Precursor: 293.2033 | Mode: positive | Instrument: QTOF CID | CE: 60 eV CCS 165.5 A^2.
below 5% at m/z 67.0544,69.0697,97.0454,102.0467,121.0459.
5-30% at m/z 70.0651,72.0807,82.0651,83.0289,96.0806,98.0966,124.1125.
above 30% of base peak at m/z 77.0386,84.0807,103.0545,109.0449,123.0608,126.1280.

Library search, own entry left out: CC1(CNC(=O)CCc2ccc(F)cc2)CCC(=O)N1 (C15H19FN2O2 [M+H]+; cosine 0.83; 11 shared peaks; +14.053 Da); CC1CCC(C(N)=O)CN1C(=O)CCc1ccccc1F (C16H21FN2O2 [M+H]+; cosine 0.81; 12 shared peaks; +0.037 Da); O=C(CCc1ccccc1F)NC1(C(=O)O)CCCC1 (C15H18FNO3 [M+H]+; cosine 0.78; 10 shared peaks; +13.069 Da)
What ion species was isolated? [M+H]+
Monoisotopic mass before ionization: 292.1951
Candidate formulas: C15H30FO2P (-2.5 ppm), C17H25FN2O (+3.2 ppm), C9H24N8O3 (-3.8 ppm); 11 CHNOPSFCl formulas within 10 ppm
MolecularFormula: C17H25FN2O
Which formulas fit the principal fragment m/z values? 126.1280 C8H16N+, 124.1125 C8H14N+, 123.0608 C8H8F+, 109.0449 C7H6F+, 103.0545 C8H7+, 98.0966 C6H12N+, 84.0807 C5H10N+, 77.0386 C6H5+
Annotation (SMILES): CCCN1CCC(NC(=O)CCc2ccccc2F)CC1
